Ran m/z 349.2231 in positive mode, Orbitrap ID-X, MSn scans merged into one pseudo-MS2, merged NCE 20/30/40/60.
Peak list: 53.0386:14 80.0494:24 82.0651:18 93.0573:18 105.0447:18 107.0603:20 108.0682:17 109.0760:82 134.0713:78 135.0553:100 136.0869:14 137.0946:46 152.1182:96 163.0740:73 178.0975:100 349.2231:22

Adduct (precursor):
[M+H]+
Give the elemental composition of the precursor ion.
C18H29N4O3+
Anyone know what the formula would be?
C18H28N4O3
Canonical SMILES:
Cc1ccc(NC(=O)NC(C)C2CC(C(=O)O)C2(C)C)c(N(C)C)n1
